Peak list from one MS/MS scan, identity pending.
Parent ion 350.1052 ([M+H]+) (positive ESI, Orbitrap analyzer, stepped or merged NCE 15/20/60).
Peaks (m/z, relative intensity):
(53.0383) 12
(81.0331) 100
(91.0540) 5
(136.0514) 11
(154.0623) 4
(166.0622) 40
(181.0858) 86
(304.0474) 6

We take [M+H]+, so the intact neutral weighs 350.1052 - 1.0073 = 349.0979 Da.
44 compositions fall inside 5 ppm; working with C17H19NO5S (-1.3 ppm; RDBE 9).
Fragment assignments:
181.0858 C10H13O3+, loss of C7H7NO2S
166.0622 C9H10O3+, loss of C8H10NO2S
154.0623 C8H10O3+, loss of C9H10NO2S
136.0514 C8H8O2+, loss of C9H12NO3S
91.0540 C7H7+, loss of C10H13NO5S; benzyl/tropylium
81.0331 C5H5O+, loss of C12H15NO4S
53.0383 C4H5+, loss of C13H15NO5S
Candidate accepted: COc1cc(C2SCC(=O)N2Cc2ccco2)cc(OC)c1OC, C17H19NO5S.
